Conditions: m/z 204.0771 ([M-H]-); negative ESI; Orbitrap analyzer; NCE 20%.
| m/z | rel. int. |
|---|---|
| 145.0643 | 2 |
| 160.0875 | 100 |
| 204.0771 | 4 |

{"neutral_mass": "205.0851", "candidate_formulas": "C5H12ClN7 (+0.5 ppm), C5H11F4N3O (+2.7 ppm), C10H11N3O2 (-3.7 ppm)", "formula": "C10H11N3O2", "precursor_ion": "C10H10N3O2-", "fragments": "160.0875 C9H10N3-", "neutral_losses": "CO2 (carbon dioxide) to 160.0875", "smiles": "C(=O)(O)c1cc(C)nc2c1c(C)nn2C"}
